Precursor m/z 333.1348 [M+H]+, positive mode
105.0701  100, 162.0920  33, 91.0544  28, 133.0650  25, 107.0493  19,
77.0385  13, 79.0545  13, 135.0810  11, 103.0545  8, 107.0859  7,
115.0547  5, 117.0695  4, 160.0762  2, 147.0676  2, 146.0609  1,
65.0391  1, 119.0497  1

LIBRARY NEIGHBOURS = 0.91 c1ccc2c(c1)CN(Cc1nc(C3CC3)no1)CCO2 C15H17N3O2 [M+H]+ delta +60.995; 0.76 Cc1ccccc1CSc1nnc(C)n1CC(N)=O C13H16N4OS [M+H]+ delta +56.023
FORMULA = C19H16N4O2
DIAGNOSTIC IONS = 91.0544 = benzyl/tropylium; 77.0385 = phenyl
RDBE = 14
GROUPS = tertiary amine, nitrile, benzene ring
SMILES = N#Cc1ccc(-c2nnc(CN3CCOc4ccccc4C3)o2)cc1
INSTRUMENT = Bruker timsTOF Pro 2
COLLISION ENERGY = 60 eV
CCS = 187.4
